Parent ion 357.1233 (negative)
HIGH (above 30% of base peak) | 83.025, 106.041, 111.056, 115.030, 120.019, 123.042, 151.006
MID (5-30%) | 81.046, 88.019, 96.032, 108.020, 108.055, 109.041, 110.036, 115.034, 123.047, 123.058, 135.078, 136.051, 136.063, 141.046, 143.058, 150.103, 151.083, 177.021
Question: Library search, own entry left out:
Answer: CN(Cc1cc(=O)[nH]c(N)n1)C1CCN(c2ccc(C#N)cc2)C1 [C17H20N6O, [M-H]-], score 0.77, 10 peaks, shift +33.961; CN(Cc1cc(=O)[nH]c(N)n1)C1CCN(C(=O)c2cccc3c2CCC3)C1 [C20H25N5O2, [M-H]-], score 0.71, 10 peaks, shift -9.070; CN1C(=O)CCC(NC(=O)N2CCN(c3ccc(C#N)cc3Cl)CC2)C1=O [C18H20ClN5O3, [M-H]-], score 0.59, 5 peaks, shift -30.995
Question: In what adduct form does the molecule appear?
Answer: [M-H]-
Question: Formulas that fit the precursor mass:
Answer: C17H19ClN6O (-0.9 ppm), C9H23ClN8O3S (+1.0 ppm), C17H21F3N2OS (-5.8 ppm), C23H16F2N2 (+6.8 ppm); 89 CHNOPSFCl formulas within 10 ppm
Question: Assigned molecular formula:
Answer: C17H19ClN6O
Question: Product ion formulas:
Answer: 151.006 C7H4ClN2-, 150.103 C8H12N3-, 120.019 C5H2N3O-, 115.030 C7H3N2-, 111.056 C5H7N2O-, 108.020 C4H2N3O-, 106.041 C5H4N3-, 81.046 C4H5N2-
Question: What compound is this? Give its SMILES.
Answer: CN(Cc1cc(=O)[nH]c(N)n1)C1CCN(c2cc(Cl)ccc2C#N)C1
Question: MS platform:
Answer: Bruker timsTOF Pro 2
Question: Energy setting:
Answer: 60 eV
Question: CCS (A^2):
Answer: 190.9
